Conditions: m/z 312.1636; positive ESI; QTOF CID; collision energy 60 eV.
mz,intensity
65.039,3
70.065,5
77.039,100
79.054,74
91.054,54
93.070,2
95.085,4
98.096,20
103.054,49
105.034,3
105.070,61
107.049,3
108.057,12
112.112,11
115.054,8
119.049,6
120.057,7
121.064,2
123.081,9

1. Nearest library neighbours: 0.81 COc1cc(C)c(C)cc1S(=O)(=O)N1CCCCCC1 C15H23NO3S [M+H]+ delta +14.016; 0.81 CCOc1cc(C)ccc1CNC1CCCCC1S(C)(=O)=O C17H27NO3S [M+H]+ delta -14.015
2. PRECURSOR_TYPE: [M+H]+
3. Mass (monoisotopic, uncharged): 311.1555
4. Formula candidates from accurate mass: C16H25NO3S (+2.6 ppm), C14H27F2NS2 (+3.3 ppm), C13H24ClF2N3O (-4.1 ppm), C9H19F6N5 (+6.0 ppm); 23 CHNOPSFCl formulas within 10 ppm
5. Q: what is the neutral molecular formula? C16H25NO3S
6. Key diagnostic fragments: 77.039 = phenyl
7. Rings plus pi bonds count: 5
8. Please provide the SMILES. COc1cc(C)cc(C)c1S(=O)(=O)N1CC(C)CC(C)C1
